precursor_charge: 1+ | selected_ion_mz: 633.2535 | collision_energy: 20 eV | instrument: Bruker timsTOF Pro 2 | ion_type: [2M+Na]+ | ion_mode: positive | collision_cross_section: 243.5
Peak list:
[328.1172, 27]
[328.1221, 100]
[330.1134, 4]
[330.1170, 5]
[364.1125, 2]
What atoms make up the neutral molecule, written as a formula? C14H19N5OS.
